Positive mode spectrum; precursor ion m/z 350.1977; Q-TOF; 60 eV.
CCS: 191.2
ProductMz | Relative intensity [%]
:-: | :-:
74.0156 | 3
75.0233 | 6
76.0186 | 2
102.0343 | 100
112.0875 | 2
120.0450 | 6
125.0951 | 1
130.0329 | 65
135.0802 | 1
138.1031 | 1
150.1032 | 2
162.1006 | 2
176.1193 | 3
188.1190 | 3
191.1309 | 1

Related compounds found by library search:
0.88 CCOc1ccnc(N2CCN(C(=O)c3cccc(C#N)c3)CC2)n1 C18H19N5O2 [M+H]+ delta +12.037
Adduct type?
[M+H]+
Calc. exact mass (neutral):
349.1903
Possible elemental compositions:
C20H23N5O (+0.5 ppm), C9H25F2N7O5 (+5.4 ppm), C16H29ClFN3O2 (-8.0 ppm), C20H28FNOS (+8.2 ppm); 30 CHNOPSFCl formulas within 10 ppm
Assigned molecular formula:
C20H23N5O
Write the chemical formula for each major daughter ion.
120.0450 C7H6NO+; 102.0343 C7H4N+; 75.0233 C6H3+
Structure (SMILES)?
CC(C)c1n[nH]c(C2CN(C(=O)c3ccc(C#N)cc3)CC2C2CC2)n1
